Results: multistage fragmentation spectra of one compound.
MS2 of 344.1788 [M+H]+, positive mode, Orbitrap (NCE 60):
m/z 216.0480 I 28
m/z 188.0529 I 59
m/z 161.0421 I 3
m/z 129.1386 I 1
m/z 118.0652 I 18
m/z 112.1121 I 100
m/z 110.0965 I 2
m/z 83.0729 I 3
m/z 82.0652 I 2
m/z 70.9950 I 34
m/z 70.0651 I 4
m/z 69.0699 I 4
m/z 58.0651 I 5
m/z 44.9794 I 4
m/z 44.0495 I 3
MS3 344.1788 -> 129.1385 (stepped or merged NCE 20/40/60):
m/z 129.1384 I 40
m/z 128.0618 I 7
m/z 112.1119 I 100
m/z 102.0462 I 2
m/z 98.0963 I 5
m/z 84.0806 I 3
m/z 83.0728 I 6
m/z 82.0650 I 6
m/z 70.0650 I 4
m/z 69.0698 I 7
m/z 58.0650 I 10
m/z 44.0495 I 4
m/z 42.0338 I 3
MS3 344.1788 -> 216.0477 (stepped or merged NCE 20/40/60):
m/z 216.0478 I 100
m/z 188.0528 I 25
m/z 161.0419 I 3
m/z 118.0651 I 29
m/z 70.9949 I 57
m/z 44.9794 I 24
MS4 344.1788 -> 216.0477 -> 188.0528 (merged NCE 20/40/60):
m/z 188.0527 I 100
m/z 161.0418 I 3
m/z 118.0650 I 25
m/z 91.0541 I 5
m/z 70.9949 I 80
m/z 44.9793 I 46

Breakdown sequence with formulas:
C19H26N3OS+ -(C12H9NOS)-> C7H17N2+
C19H26N3OS+ -(C7H16N2)-> C12H10NOS+ -(CO)-> C11H10NS+
Formula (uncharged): C19H25N3OS. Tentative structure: c1cc(-c2nc(CC(=O)NCC3CCN(C)CC3)cs2)ccc1C.
